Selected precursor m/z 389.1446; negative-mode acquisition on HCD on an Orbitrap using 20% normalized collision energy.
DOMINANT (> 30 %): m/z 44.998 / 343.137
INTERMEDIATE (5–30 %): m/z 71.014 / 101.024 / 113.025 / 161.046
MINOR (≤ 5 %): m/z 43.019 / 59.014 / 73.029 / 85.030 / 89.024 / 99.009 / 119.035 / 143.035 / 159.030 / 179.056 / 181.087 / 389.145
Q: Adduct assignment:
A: [M+HCOO]-
Q: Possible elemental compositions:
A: C17H25FO4S (+1.9 ppm), C16H24O8 (-2.1 ppm), C14H30Cl2N2OS (+2.3 ppm); 31 CHNOPSFCl formulas within 5 ppm
Q: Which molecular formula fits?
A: C16H24O8
Q: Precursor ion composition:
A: C17H25O10-
Q: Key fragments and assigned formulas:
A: 181.087 C10H13O3-; 161.046 C6H9O5-; 113.025 C5H5O3-; 101.024 C4H5O3-; 89.024 C3H5O3-; 73.029 C3H5O2-; 71.014 C3H3O2-; 44.998 CHO2-
Q: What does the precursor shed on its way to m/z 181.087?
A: C7H12O7
Q: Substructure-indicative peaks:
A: 113.025 = hexuronic-acid or hexose ring fragment, 59.014 = acetate or sugar cross-ring ion
Q: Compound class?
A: Carbohydrates and carbohydrate conjugates
Q: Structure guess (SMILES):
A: COc1ccc(C(O)C(C)OC2OC(CO)C(O)C(O)C2O)cc1
Q: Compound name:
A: (-)-erythro-Anethole glycol 2-glucoside
